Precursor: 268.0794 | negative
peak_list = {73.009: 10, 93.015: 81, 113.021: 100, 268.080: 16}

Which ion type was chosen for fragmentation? [M-H]-. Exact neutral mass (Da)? 269.0863. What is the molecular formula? C13H13F2NO3. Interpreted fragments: 113.021 C6H3F2-. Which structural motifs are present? carboxylic acid; amide; benzene ring; pyrrolidine; aryl fluoride. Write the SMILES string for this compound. C(=O)(O)C1CCN(C(=O)c2c(F)cccc2F)C1C. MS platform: Bruker timsTOF Pro 2. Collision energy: 20/40/60 eV combined. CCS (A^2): 162.3.
